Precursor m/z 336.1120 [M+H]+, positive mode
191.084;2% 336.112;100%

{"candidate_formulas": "C14H17N5O3S (-1.5 ppm), C14H14F5N3O (-2.9 ppm), C22H13N3O (-3.4 ppm); 34 CHNOPSFCl formulas within 5 ppm", "formula": "C14H17N5O3S", "smiles": "c1cc2nccn2nc1C(=O)N1CCN(S(=O)(=O)C2CC2)CC1", "instrument": "Orbitrap ID-X", "collision_energy": "NCE 20"}
